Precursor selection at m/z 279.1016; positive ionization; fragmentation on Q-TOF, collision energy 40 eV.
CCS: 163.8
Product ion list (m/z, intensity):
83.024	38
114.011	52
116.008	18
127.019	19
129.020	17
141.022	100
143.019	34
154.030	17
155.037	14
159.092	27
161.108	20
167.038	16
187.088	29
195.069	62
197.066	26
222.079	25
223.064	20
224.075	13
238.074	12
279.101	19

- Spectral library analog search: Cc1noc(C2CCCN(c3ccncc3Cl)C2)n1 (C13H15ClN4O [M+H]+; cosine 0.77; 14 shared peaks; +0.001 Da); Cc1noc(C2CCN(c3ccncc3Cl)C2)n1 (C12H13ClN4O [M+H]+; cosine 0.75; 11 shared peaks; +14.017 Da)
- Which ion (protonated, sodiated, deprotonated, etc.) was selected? [M+H]+
- Enter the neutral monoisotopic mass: 278.0934
- Possible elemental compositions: C10H16ClFN4O2 (-0.9 ppm), C13H15ClN4O (+3.2 ppm), C7H16F2N2O7 (+6.4 ppm); 34 CHNOPSFCl formulas within 10 ppm
- What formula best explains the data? C13H15ClN4O
- What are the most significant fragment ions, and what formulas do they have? 195.069 C10H12ClN2+, 159.092 C10H11N2+, 141.022 C6H6ClN2+, 114.011 C5H5ClN+, 83.024 C3H3N2O+
- Output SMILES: Cc1noc(C2CCN(c3ccncc3Cl)CC2)n1
- What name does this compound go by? 3-chloro-4-[4-(3-methyl-1,2,4-oxadiazol-5-yl)piperidin-1-yl]pyridine
